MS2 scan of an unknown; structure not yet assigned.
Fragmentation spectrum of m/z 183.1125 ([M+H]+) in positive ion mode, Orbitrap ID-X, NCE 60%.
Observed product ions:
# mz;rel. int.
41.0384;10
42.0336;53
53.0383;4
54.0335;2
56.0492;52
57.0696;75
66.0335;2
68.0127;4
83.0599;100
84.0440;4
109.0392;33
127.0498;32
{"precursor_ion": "C9H15N2O2+", "fragments": "127.0498 C5H7N2O2+, 109.0392 C5H5N2O+, 83.0599 C4H7N2+, 57.0696 C4H9+, 41.0384 C3H5+", "neutral_losses": "C4H8 (butene) to 127.0498", "diagnostic_ions": "57.0696 = butyl cation", "formula": "C9H14N2O2", "rdbe": "4", "groups": "carboxylic acid, pyrazole", "smiles": "Cc1c(C(=O)O)cnn1C(C)(C)C"}
